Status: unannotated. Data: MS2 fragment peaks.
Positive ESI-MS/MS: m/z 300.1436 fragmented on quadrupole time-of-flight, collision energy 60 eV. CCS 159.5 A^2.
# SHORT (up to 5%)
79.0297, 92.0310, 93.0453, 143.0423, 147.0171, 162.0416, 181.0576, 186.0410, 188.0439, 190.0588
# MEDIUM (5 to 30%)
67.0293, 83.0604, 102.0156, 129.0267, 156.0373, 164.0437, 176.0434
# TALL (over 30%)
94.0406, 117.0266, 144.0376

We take [M+H]+, so the intact neutral weighs 300.1436 - 1.0073 = 299.1363 Da.
With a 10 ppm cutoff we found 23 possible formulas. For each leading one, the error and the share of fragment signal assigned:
C13H16F3N5 +1.8 ppm, 92%
C10H17F4N5O -2.0 ppm, 35%
C10H18ClN9 -3.5 ppm, 21%
C8H19F2N7OS +7.8 ppm, 26%
C10H20F3N5S -9.5 ppm, 33%
The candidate C13H16F3N5 wins on explained fragment intensity; error +1.8 ppm, RDBE 7.
Fragment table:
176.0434 C6H5F3N3+, loss of C7H12N2
164.0437 C5H5F3N3+, loss of C8H12N2
144.0376 C5H4F2N3+, loss of C8H13FN2
129.0267 C5H3F2N2+, loss of C8H14FN3
94.0406 C4H4N3+, loss of C9H13F3N2
Rough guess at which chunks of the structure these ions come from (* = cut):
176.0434 *C(*)Nc1nccc(C(F)(F)F)n1
164.0437 *Nc1nccc(C(F)(F)F)n1
94.0406 *Nc1nccc(*)n1
The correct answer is N-[3-(4-methyl-1H-pyrazol-1-yl)butan-2-yl]-4-(trifluoromethyl)pyrimidin-2-amine, C13H16F3N5, SMILES Cc1cnn(C(C)C(C)Nc2nccc(C(F)(F)F)n2)c1.
